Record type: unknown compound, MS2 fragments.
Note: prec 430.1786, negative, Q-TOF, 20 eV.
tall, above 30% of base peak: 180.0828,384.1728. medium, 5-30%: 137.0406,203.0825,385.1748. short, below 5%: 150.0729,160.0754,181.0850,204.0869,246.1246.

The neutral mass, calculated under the [M+HCOO]- assumption, is 430.1786 - 44.9982 = 385.1804 Da.
Formula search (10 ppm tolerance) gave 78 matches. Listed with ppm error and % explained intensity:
C21H24FN3O3 +0.6 ppm, 100%
C19H26F3N3S +1.2 ppm, 100%
C18H25F2N3O4 -2.4 ppm, 100%
C14H21F2N9O2 +4.6 ppm, 100%
C21H27N3O2S -5.2 ppm, 100%
Candidates C21H24FN3O3 and C19H26F3N3S share identical fragment coverage; final call C21H24FN3O3 (+0.6 ppm, RDBE 11).
Identify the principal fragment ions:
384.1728 C21H23FN3O3-, loss of formic acid from the adduct (CH2O2)
246.1246 C13H16N3O2-, loss of C9H9FO3
203.0825 C11H11N2O2-, loss of C11H14FNO3
180.0828 C10H11FNO-, loss of C12H14N2O4
137.0406 C8H6FO-, loss of C14H19N3O4
Substructures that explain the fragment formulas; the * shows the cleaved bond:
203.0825 *C(=O)NCc1ccnc(OCC2CC2)c1
180.0828 *N1CCOC(c2cccc(F)c2)C1
Solution: N-{[2-(cyclopropylmethoxy)pyridin-4-yl]methyl}-2-(3-fluorophenyl)morpholine-4-carboxamide (C21H24FN3O3), SMILES O=C(NCc1ccnc(OCC2CC2)c1)N1CCOC(c2cccc(F)c2)C1.
